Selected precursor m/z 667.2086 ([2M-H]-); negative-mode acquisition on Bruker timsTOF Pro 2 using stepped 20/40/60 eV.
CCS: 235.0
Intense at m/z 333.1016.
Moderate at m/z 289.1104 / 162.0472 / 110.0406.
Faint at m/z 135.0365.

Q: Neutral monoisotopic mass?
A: 334.1077
Q: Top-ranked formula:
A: C15H15FN4O4
Q: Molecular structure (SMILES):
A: O=C(O)CC1COCCN1C(=O)c1cnn(-c2ccc(F)cc2)n1
